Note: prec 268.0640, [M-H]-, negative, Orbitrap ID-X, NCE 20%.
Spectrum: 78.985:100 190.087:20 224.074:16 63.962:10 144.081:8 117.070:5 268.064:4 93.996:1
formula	C12H15NO4S
smiles	N1(S(C)(=O)=O)CCc2ccccc2C1CC(=O)O
